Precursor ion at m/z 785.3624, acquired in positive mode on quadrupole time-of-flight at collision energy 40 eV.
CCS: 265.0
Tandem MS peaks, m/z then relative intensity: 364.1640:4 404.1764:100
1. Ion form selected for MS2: [2M+Na]+
2. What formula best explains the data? C19H25F2N3O3
